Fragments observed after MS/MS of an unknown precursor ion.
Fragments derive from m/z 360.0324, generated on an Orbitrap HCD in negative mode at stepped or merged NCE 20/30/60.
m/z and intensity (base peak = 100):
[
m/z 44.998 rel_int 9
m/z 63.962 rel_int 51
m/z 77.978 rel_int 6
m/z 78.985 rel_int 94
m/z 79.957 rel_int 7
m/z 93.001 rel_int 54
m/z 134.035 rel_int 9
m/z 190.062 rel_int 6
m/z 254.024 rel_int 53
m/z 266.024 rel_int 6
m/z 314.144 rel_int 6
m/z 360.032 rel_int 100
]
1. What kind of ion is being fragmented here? [M-H]-
2. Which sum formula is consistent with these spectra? C12H15N3O6S2
3. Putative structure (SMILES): CS(=O)(=O)CCNS(=O)(=O)c1ccc(N2C(=O)CCC2=O)nc1
